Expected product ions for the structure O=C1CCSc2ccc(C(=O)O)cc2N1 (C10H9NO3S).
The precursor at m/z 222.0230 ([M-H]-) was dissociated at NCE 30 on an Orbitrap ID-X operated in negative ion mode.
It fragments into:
strong (>30%): 178.033 [C9H8NOS-]
medium (5-30%): 140.017 [C6H6NOS-] 150.002 [C7H4NOS-]
